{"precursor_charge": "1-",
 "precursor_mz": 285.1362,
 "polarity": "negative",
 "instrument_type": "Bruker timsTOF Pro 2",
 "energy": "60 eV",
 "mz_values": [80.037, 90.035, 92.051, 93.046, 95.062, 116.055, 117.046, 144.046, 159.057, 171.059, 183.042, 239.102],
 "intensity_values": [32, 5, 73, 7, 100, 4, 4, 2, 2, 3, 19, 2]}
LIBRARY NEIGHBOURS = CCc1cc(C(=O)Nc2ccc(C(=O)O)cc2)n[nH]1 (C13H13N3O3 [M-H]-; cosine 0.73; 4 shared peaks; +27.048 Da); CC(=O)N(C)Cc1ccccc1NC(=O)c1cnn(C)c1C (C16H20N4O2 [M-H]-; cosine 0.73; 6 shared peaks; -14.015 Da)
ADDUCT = [M-H]-
CANDIDATE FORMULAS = C15H18N4O2 (+1.7 ppm), C10H18F4N4O (+6.3 ppm), C10H24FN2O4P (-8.0 ppm); 22 CHNOPSFCl formulas within 10 ppm
FORMULA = C15H18N4O2
PRECURSOR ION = C15H17N4O2-
FRAGMENTS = 95.062 C5H7N2-, 93.046 C5H5N2-, 92.051 C6H6N-, 90.035 C6H4N-, 80.037 C4H4N2-
SMILES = CCNC(=O)c1ccccc1NC(=O)c1cnn(C)c1C
